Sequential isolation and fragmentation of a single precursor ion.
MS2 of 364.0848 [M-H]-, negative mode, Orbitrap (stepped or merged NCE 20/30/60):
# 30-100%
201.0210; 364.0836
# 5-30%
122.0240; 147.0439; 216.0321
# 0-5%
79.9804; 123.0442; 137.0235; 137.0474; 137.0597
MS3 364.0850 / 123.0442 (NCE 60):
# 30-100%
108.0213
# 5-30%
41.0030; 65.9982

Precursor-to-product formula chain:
C17H18NO6S-, minus C10H11NO4S gives C7H7O2-
FORMULA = C17H19NO6S
SMILES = COc1ccc(OC)c(S(=O)(=O)NC(Cc2ccccc2)C(=O)O)c1
